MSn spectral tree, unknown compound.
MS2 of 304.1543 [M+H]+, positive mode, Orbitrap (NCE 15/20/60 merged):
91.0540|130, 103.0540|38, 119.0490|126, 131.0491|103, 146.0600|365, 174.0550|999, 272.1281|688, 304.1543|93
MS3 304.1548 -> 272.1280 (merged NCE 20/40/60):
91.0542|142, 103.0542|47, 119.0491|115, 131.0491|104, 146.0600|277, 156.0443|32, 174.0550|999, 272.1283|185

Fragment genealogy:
C17H22NO4+ -(CH4O)-> C16H18NO3+
Which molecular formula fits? C17H21NO4. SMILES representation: COCc1c(C(=O)NC2(C)CCOCC2)oc2ccccc12.
